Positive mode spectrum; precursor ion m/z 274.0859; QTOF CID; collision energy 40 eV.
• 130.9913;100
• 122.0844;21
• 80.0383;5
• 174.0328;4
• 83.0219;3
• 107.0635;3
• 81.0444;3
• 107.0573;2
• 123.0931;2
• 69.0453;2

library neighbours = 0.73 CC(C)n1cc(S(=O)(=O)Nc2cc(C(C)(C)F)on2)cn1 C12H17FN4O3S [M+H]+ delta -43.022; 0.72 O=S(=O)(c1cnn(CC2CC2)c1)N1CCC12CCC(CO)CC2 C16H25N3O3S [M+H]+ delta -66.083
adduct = [M+H]+
formula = C10H15N3O4S
fragments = 174.0328 C5H8N3O2S+; 130.9913 C3H3N2O2S+; 122.0844 C7H10N2+; 80.0383 C4H4N2+
name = (2R)-2-[1-(cyclopropylmethyl)-1H-pyrazole-4-sulfonamido]propanoic acid
smiles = CC(NS(=O)(=O)c1cnn(CC2CC2)c1)C(=O)O
